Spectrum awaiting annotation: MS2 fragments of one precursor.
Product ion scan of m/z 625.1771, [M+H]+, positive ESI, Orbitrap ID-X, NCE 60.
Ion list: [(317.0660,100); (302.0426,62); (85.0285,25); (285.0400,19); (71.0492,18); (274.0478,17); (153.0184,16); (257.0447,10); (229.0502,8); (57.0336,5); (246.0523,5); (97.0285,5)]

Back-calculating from [M+H]+, 625.1771 - 1.0073 yields a neutral mass of 624.1698 Da.
Of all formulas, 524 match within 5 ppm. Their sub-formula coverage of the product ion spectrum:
C29H27F2N6O6P +0.1 ppm, 100%
C29H36O11S2 -0.1 ppm, 100%
C32H33ClN2O7S +0.2 ppm, 100%
C30H27ClF2N6O5 -0.2 ppm, 100%
C28H32O16 +1.3 ppm, 100%
Candidate C28H32O16 preferred (+1.3 ppm, RDBE 13); candidates such as C29H36O11S2 achieve the same coverage only with more heteroatom kinds.
Identify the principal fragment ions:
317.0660 C16H13O7+, loss of C12H20O9
302.0426 C15H10O7+, loss of C13H23O9
285.0400 C15H9O6+, loss of C13H24O10
274.0478 C14H10O6+, loss of C14H23O10
153.0184 C7H5O4+, loss of C21H28O12; flavonoid A-ring RDA ion (1,3A+)
85.0285 C4H5O2+, loss of C24H28O14
71.0492 C4H7O+, loss of C24H26O15
Fragment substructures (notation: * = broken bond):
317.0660 *Oc1c(-c2ccc(O)c(OC)c2)oc2cc(O)cc(O)c2c1=O
302.0426 *Oc1cc(-c2oc3cc(O)cc(O)c3c(=O)c2O*)ccc1O
85.0285 *C(C)C(O)C(*)O
Matched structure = Isorhamnetin 3-neohesperidoside, C28H32O16, COc1cc(-c2oc3cc(O)cc(O)c3c(=O)c2OC2OC(CO)C(O)C(O)C2OC2OC(C)C(O)C(O)C2O)ccc1O
To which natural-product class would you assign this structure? Shikimates and Phenylpropanoids / Flavonoids
